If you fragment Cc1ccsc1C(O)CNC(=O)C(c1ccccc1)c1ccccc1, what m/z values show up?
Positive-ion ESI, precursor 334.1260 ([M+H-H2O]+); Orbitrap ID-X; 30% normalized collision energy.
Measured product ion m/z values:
167.085  100 (C13H11+) | 140.053  52 (C7H10NS+) | 123.026  12 (C7H7S+) | 97.010  4 (C5H5S+)
